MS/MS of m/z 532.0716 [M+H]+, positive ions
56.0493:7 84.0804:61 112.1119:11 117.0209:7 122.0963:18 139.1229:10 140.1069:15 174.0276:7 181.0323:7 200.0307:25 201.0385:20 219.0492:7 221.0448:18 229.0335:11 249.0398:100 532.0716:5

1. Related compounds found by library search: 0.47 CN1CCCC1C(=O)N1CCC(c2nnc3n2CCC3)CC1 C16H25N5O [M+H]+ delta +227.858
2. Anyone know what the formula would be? C21H21F3IN3O2
3. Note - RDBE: 11
4. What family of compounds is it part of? Benzene and substituted derivatives / Benzoic acids and derivatives
5. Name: Cobimetinib
6. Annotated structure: c1(C(=O)N2CC(O)(C3CCCCN3)C2)ccc(F)c(F)c1Nc1ccc(I)cc1F
7. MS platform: Orbitrap ID-X, MSn scans merged into one pseudo-MS2
8. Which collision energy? stepped or merged NCE 20/30/40/60
